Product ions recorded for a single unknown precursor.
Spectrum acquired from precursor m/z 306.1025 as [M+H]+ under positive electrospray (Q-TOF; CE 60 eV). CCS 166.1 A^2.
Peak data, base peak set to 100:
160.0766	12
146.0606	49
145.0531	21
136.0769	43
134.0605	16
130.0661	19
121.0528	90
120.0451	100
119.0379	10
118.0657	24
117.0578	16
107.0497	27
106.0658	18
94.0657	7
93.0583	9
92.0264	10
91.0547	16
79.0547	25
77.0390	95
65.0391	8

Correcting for [M+H]+, the parent compound comes out at 306.1025 - 1.0073 = 305.0952 Da.
Of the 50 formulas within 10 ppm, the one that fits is C13H15N5O2S (+1.9 ppm, RDBE 9).
Interpreting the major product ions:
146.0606 C9H8NO+, loss of C4H8N4OS
136.0769 C8H10NO+, loss of C5H6N4OS
120.0451 C7H6NO+, loss of C6H10N4OS
107.0497 C7H7O+, loss of C6H9N5OS
77.0390 C6H5+, loss of C7H11N5O2S; phenyl
Matched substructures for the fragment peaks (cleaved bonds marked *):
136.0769 *CN(*)c1ccccc1OC
120.0451 *N(*)c1ccccc1OC
107.0497 *c1ccccc1OC
77.0390 *c1ccccc1*
Hence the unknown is COc1ccccc1N1CCC(Sc2nnnn2C)C1=O, corresponding to C13H15N5O2S.
